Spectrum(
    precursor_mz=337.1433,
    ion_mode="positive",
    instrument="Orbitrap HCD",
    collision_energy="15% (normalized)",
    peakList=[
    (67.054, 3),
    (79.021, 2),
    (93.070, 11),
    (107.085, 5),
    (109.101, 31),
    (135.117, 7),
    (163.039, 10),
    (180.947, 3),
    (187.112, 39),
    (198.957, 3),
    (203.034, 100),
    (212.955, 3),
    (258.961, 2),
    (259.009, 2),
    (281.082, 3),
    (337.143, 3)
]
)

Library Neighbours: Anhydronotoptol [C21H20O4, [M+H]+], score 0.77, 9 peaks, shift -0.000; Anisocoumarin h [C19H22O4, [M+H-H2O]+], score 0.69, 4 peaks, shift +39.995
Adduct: [M+H-H2O]+
Formula: C21H22O5
Fragments: 203.034 C11H7O4+; 109.101 C8H13+; 93.070 C7H9+
Class: Terpene lactones
Smiles: CC(C)=CC(O)CC(C)=CCOc1c2ccoc2cc2oc(=O)ccc12
Name: Notopterol
Reported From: Hansenia forbesii, Hansenia weberbaueriana
